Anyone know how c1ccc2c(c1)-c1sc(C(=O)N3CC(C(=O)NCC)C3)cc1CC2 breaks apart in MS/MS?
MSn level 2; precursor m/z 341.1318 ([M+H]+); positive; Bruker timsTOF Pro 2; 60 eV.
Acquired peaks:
115.0549 (14) / 141.0702 (100) / 152.0628 (47) / 184.0344 (29) / 185.0418 (27) / 213.0376 (30)
Ion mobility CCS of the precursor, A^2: 186.1
